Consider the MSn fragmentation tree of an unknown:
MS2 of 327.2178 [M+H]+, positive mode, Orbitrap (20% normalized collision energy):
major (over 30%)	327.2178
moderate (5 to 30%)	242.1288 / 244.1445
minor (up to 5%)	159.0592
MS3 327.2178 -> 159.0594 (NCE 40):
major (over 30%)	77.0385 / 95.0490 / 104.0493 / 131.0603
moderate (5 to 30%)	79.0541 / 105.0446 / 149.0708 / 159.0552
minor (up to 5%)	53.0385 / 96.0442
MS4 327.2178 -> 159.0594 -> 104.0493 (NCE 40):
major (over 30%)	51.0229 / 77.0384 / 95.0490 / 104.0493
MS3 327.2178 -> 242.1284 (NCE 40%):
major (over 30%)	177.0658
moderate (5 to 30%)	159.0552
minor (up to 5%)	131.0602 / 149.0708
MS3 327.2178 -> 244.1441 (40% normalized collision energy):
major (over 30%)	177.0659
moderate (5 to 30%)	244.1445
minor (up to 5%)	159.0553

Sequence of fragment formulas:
C19H27N4O+ -(C5H11N)-> C14H16N3O+
C19H27N4O+ -(C5H9N)-> C14H18N3O+
Which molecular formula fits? C19H26N4O
Structural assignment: Cc1ccn2cc(C(=O)N3CCC(N4CCCCC4)CC3)nc2c1
